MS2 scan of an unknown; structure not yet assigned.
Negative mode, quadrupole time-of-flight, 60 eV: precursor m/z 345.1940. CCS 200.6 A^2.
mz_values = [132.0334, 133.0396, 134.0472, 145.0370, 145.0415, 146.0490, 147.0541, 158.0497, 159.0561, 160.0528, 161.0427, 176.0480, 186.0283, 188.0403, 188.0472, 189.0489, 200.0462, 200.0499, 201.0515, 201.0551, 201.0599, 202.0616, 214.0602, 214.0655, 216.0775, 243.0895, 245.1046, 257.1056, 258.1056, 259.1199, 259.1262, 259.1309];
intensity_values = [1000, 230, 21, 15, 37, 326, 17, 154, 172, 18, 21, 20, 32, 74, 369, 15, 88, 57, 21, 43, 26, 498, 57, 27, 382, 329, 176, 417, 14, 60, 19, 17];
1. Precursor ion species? [M-H]-
2. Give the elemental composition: C18H26N4O3
3. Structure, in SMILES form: CC(C)(C)C(O)CN1CCN(C(=O)c2ccc3[nH]c(=O)[nH]c3c2)CC1
